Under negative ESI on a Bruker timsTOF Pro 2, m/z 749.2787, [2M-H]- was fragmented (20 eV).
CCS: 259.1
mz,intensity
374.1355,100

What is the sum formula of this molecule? C18H21N3O6
Calculate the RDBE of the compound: 10
